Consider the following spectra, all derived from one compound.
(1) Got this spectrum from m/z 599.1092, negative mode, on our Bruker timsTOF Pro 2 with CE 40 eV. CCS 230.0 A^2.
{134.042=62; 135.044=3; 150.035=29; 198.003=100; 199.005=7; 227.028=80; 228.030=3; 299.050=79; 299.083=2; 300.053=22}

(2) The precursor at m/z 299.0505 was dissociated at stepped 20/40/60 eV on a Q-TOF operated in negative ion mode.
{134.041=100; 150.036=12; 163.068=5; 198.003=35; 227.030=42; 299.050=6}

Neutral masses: 300.0582 from 599.1092 as [2M-H]-; 300.0578 from 299.0505 as [M-H]-.
Formula: C12H13FN2O4S
Fragments: from the [2M-H]- precursor, 198.003 C8H5FNO2S-; 134.042 C8H5FN-
Smiles: Cc1cc(F)cc(C#N)c1S(=O)(=O)N(C)C(C)C(=O)O
